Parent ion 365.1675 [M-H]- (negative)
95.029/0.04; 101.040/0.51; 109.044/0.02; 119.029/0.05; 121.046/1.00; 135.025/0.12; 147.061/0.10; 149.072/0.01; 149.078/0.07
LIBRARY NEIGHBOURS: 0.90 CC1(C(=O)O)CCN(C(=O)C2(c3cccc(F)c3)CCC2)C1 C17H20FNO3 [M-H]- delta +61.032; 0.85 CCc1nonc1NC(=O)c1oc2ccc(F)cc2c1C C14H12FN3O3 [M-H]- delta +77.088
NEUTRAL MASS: 366.1744
FORMULA: C22H23FN2O2
PRECURSOR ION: C22H22FN2O2-
FRAGMENTS: 149.078 C10H10F-, 147.061 C10H8F-, 135.025 C8H4FO-, 121.046 C8H6F-, 101.040 C8H5-
SMILES: c1(CN2CCCC2=O)cccc(NC(=O)C2(c3cccc(F)c3)CCC2)c1
INSTRUMENT: Bruker timsTOF Pro 2
COLLISION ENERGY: 60 eV
CCS: 195.7
